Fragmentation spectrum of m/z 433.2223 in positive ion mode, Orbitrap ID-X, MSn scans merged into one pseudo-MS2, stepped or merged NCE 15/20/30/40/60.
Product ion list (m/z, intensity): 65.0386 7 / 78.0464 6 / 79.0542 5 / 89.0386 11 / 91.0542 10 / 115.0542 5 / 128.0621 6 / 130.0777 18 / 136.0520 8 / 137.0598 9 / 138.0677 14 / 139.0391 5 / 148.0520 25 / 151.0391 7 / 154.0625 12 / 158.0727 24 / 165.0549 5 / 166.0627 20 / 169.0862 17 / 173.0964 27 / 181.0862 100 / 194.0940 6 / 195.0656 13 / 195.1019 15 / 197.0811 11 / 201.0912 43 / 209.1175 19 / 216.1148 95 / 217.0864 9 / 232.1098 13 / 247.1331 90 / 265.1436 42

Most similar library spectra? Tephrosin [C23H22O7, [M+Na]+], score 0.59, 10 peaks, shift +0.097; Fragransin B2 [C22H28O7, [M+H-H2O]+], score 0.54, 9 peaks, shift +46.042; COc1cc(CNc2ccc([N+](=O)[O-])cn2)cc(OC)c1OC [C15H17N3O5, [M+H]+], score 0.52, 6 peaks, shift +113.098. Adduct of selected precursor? [M+H]+. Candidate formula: C24H32O7. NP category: Shikimates and Phenylpropanoids; Lignans. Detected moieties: methoxy; benzene ring. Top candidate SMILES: COc1cc(C2OC(c3cc(OC)c(OC)c(OC)c3)C(C)C2C)cc(OC)c1OC. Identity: (2R,3R,4R,5R)-3,4-dimethyl-2,5-bis(3,4,5-trimethoxyphenyl)oxolane.
